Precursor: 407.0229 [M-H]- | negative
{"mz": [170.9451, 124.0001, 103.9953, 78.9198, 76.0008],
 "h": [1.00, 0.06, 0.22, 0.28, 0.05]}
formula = C15H16BrF3N2O3
precursor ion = C15H15BrF3N2O3-
smiles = O=C(NCC(F)(F)F)C(=O)N1CCC(Oc2cccc(Br)c2)CC1
instrument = Bruker timsTOF Pro 2
collision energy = 40 eV
ccs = 189.6
